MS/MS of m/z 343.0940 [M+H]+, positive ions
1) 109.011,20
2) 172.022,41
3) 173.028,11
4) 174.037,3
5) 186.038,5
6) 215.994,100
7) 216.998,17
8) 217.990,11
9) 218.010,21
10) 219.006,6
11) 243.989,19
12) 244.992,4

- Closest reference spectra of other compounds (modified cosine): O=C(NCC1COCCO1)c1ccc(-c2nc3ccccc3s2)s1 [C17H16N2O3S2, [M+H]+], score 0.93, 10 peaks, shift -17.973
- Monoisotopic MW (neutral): 342.0861
- Formulas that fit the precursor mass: C10H11F5N6O2 (+1.0 ppm), C18H18N2OS2 (+2.0 ppm), C23H12F2O (+3.2 ppm), C9H13F3N6O5 (-9.4 ppm); 101 CHNOPSFCl formulas within 10 ppm
- From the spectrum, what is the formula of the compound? C18H18N2OS2
- Elemental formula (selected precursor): C18H19N2OS2+
- Fragment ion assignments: 243.989 C12H6NOS2+; 218.010 C11H8NS2+; 215.994 C11H6NS2+; 174.037 C10H8NS+; 172.022 C10H6NS+
- Detected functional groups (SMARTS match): amide; benzene ring; pyrrolidine; thiophene; thiazole
- 2D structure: CC1CCC(C)N1C(=O)c1ccc(-c2nc3ccccc3s2)s1
- Instrument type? Bruker timsTOF Pro 2
- Which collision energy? 60 eV
- CCS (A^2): 184.1
